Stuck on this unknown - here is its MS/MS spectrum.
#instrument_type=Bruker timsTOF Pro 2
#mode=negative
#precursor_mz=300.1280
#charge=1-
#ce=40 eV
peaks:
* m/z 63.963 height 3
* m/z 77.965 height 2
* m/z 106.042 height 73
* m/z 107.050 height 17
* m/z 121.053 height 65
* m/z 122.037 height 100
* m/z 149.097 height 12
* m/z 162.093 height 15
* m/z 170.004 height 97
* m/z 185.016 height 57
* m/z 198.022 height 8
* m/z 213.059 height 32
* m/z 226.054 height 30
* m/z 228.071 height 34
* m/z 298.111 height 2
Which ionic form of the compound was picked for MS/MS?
[M-H]-
MolecularFormula:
C14H23NO4S
Functional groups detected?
alcohol; sulfonamide; benzene ring
Enter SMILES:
CCCOc1ccc(S(=O)(=O)NC(CC)CO)cc1C
